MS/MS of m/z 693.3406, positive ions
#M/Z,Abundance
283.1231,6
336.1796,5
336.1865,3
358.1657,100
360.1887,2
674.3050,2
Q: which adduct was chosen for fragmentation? [2M+Na]+. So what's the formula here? C19H21N5O. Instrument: Bruker timsTOF Pro 2. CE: 20 eV. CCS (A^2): 250.2.
